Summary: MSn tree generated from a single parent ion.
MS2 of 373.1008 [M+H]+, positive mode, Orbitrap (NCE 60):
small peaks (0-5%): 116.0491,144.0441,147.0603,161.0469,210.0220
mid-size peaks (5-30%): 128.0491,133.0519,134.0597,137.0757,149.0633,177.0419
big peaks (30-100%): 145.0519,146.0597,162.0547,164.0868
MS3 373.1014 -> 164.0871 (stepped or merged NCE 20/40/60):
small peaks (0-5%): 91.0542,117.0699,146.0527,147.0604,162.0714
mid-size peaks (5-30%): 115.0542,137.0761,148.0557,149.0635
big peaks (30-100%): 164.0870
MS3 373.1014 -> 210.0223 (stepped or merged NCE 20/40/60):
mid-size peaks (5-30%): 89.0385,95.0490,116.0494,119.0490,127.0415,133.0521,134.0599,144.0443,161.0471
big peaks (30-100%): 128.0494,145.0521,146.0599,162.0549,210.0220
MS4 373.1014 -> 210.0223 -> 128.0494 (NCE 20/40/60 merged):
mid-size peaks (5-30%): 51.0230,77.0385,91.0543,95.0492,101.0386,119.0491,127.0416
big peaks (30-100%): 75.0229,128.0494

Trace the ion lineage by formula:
C19H18FN2O3S+ -(C9H7NO3S)-> C10H11FN+
C19H18FN2O3S+ -(C10H10FN)-> C9H8NO3S+ -(H2O3S)-> C9H6N+
formula: C19H17FN2O3S
smiles: C1CN(S(=O)(=O)c2ccc3[nH]c(=O)ccc3c2)Cc2c(C)cc(F)cc21
